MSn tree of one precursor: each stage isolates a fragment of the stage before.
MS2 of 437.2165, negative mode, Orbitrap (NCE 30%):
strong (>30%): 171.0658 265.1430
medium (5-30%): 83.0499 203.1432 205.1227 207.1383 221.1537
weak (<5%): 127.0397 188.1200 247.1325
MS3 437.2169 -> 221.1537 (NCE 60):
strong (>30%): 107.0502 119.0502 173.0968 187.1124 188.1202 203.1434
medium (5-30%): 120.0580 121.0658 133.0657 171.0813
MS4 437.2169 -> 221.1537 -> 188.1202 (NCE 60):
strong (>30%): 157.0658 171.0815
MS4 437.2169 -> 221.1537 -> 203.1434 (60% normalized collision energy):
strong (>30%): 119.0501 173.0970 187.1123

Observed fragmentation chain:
C23H33O8- -(C9H12O6)-> C14H21O2- -(CH5O)-> C13H16O-
C23H33O8- -(C9H12O6)-> C14H21O2- -(H2O)-> C14H19O-
Adduct	[M-H]-
Formula	C23H34O8
Smiles	CC(O)C(O)C=CC=CC(=O)OC1C=C(C(=O)O)C(O)(CO)C2(C)CCCC(C)(C)C12
